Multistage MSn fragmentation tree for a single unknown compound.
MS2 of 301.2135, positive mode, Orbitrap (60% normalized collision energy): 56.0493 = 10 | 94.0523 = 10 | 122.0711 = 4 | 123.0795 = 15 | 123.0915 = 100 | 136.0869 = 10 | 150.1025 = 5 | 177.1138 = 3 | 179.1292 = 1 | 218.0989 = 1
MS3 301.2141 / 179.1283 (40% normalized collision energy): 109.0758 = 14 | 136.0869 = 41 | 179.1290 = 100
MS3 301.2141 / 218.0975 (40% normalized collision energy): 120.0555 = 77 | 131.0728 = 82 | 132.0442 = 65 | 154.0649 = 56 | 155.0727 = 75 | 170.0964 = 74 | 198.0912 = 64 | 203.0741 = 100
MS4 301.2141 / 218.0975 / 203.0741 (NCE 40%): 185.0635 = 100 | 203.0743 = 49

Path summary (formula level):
C16H25N6+, minus C7H10N2 gives C9H15N4+
1. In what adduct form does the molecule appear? [M+H]+
2. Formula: C16H24N6
3. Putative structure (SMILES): Cc1nccc(N2CCN(Cc3c(C)nn(C)c3C)CC2)n1
4. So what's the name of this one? 2-methyl-4-{4-[(1,3,5-trimethyl-1H-pyrazol-4-yl)methyl]piperazin-1-yl}pyrimidine
